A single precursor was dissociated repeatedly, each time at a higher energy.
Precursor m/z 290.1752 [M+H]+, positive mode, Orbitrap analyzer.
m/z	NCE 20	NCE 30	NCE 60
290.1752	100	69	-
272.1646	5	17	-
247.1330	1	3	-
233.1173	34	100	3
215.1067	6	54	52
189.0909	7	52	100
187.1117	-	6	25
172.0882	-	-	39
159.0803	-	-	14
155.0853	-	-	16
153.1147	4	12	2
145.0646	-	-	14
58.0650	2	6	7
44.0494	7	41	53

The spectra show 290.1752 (C17H24NO3+) as the strongest signal at low energy, with 189.0909 (C12H13O2+) taking its place at high energy.
Formula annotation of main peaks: 272.1646 C17H22NO2+, 233.1173 C14H17O3+, 215.1067 C14H15O2+, 189.0909 C12H13O2+, 187.1117 C13H15O+, 172.0882 C12H12O+, 159.0803 C11H11O+, 155.0853 C12H11+. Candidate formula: C17H23NO3. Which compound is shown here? Lycoramine. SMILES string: C123CCC(O)CC1Oc1c(OC)ccc(c12)CN(C)CC3. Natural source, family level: Amaryllidaceae.
